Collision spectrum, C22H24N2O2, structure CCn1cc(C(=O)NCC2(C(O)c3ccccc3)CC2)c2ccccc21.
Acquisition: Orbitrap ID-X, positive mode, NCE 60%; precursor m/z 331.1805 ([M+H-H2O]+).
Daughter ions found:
productMz=116.0493 | abundance=0.068; productMz=128.0619 | abundance=0.102; productMz=143.0855 | abundance=0.027; productMz=144.0443 | abundance=0.391; productMz=144.0806 | abundance=0.095; productMz=157.0521 | abundance=0.044; productMz=172.0758 | abundance=1.000
